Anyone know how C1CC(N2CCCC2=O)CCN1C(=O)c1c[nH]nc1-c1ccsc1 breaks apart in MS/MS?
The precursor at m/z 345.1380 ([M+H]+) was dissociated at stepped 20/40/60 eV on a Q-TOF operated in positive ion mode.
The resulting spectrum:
mz = [84.0810,121.0109,122.0066,124.0760,150.0015,152.1074,169.1340,177.0125,195.1137,345.1392]
intensity = [69,23,98,23,215,41,744,999,43,177]
annotation = ["C5H10N+","","","C7H10NO+","","C9H14NO+","C9H17N2O+","C8H5N2OS+","C10H15N2O2+","C17H21N4O2S+"]
Ion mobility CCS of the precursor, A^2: 178.7
